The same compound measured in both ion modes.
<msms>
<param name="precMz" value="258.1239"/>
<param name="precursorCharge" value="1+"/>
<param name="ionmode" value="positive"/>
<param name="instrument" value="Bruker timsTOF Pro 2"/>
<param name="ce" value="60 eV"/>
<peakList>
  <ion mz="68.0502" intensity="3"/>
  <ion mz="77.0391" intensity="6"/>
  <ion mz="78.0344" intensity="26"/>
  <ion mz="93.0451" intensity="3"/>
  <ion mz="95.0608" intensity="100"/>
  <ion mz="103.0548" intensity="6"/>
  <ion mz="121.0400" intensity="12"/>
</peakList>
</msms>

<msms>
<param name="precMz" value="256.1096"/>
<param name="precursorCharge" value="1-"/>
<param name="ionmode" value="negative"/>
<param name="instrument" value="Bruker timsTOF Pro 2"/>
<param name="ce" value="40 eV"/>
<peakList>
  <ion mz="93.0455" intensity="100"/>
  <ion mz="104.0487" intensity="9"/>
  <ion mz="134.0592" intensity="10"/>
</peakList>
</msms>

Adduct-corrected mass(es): 257.1166 from 258.1239 as [M+H]+; 257.1169 from 256.1096 as [M-H]-.
{"formula": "C14H15N3O2", "fragments": "from the [M+H]+ precursor, 121.0400 C6H5N2O+; 103.0548 C8H7+; 95.0608 C5H7N2+; 78.0344 C5H4N+; 77.0391 C6H5+", "smiles": "O=C(Nc1ccncc1)NC(CO)c1ccccc1"}
